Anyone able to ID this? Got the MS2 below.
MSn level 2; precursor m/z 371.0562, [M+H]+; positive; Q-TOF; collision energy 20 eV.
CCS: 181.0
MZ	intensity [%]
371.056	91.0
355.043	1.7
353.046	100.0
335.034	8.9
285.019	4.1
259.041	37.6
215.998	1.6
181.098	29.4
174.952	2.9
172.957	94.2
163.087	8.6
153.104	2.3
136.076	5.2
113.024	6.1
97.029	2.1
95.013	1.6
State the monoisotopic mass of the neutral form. 370.0487. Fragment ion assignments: 353.046 C16H15Cl2N2O3+, 335.034 C16H13Cl2N2O2+, 259.041 C11H13Cl2N2O+, 181.098 C9H13N2O2+, 172.957 C7H3Cl2O+. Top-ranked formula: C16H16Cl2N2O4. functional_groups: carboxylic acid, amide, benzene ring, piperazine, aryl chloride. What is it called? 1-[4-(2,3-dichlorobenzoyl)piperazine-1-carbonyl]cyclopropane-1-carboxylic acid. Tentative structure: c1ccc(Cl)c(Cl)c1C(=O)N1CCN(C(=O)C2(C(=O)O)CC2)CC1.
